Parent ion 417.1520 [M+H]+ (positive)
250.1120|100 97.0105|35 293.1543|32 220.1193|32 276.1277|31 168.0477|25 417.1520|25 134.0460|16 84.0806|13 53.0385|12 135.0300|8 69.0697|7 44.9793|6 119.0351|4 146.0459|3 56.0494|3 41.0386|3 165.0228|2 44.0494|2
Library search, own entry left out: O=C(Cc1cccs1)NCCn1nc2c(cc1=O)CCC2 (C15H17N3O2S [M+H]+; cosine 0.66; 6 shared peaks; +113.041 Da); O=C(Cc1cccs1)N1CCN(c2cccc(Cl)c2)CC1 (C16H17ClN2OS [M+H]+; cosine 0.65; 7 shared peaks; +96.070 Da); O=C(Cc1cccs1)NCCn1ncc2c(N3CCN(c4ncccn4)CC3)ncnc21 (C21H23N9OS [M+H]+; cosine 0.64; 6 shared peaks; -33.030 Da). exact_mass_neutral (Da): 416.1453. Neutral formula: C19H24N6OS2. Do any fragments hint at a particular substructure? 84.0806 = tetrahydropyridinium (piperidine type). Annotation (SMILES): CSc1nc(N2CCCCC2)c2cnn(CCNC(=O)Cc3cccs3)c2n1. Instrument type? Orbitrap ID-X, MSn scans merged into one pseudo-MS2. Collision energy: NCE 20/40/45/60 merged.
